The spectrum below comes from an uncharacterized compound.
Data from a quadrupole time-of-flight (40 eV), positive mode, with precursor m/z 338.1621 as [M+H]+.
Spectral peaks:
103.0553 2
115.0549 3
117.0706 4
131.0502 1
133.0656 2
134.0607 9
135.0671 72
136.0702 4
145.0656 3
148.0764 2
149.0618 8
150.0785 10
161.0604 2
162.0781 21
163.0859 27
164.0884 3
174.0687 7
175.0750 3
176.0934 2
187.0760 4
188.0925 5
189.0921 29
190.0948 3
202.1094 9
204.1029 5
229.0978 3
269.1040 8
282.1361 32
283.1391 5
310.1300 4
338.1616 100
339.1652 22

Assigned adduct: [M+H]+. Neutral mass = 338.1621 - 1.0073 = 337.1548 Da.
36 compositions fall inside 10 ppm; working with C18H19N5O2 (+2.8 ppm; RDBE 12).
Interpreting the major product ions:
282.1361 C15H16N5O+, loss of C3H4O
189.0921 C12H13O2+, loss of C6H7N5
162.0781 C7H8N5+, loss of C11H12O2
150.0785 C6H8N5+, loss of C12H12O2
135.0671 C6H7N4+, loss of C12H13NO2
Structure: Cc1nnc2ccc(N3CCCC3c3ccc4c(c3)OCCO4)nn12 (C18H19N5O2).
